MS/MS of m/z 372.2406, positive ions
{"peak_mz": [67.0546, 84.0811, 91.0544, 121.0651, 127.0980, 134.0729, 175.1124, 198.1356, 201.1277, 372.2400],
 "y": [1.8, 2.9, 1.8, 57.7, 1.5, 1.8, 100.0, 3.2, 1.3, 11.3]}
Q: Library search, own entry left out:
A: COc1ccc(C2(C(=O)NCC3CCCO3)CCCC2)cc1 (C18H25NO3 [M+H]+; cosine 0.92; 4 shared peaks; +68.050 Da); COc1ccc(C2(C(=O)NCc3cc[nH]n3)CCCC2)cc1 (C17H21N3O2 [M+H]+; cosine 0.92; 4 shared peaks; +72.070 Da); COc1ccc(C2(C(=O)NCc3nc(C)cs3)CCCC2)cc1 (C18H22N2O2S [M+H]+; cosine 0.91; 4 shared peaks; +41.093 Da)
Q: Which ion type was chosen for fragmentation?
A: [M+H]+
Q: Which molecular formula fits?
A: C20H29N5O2
Q: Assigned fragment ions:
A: 198.1356 C8H16N5O+, 175.1124 C12H15O+, 121.0651 C8H9O+
Q: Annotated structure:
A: COc1ccc(C2(NC(=O)C(C)n3nnnc3C(C)(C)C)CCCC2)cc1
Q: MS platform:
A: Bruker timsTOF Pro 2
Q: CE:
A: stepped 20/40/60 eV
Q: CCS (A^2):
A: 191.7
